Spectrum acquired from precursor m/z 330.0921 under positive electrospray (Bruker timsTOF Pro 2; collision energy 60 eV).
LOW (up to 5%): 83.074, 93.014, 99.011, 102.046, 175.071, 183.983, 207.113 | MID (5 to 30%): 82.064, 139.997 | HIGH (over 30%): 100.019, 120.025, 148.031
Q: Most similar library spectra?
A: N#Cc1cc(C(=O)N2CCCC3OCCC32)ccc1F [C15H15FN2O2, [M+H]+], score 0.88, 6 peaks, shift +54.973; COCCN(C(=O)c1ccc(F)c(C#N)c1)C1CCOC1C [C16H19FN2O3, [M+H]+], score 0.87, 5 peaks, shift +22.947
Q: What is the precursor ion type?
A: [M+NH4]+
Q: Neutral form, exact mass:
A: 312.0580
Q: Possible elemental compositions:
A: C13H13FN2O4S (+0.9 ppm), C16H9F5O (+2.9 ppm), C18H10F2O3 (-4.9 ppm), C14H14F2N2S2 (+5.2 ppm), C11H12F4N2O2S (+8.7 ppm); 78 CHNOPSFCl formulas within 10 ppm
Q: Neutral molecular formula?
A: C13H13FN2O4S
Q: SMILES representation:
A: CC1(C(=O)O)CCCN1S(=O)(=O)c1cccc(F)c1C#N
